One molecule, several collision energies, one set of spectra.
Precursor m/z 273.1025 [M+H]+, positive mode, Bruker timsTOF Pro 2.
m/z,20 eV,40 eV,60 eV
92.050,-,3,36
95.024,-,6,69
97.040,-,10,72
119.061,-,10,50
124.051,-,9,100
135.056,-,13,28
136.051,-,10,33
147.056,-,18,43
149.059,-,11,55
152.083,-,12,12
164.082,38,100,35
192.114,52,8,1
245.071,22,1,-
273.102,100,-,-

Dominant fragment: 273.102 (C10H17N4O3S+) at low energy, 124.051 (C5H6N3O+) at high energy.
1. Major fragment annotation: 245.071 C8H13N4O3S+, 192.114 C10H14N3O+, 164.082 C8H10N3O+, 152.083 C7H10N3O+, 147.056 C8H7N2O+, 136.051 C6H6N3O+, 135.056 C7H7N2O+, 124.051 C5H6N3O+
2. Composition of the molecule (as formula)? C10H16N4O3S
3. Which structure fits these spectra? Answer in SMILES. CCOc1nccnc1N1CCC(S(N)(=O)=O)C1
4. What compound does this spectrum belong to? 1-(3-ethoxypyrazin-2-yl)pyrrolidine-3-sulfonamide
